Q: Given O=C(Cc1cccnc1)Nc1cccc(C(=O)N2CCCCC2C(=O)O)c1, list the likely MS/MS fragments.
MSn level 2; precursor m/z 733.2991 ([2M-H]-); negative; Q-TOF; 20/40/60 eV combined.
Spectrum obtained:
dominant, above 30% of base peak: m/z 366.1466 [C20H20N3O4-]
intermediate, 5-30%: m/z 118.0293 [C7H4NO-] / 247.1097 [C13H15N2O3-] / 733.2996
minor, below 5%: m/z 201.1035 [C12H13N2O-] / 203.1192 [C12H15N2O-] / 273.0883 [C14H13N2O4-] / 320.1414 [C19H18N3O2-]
Ion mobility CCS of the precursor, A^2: 260.9
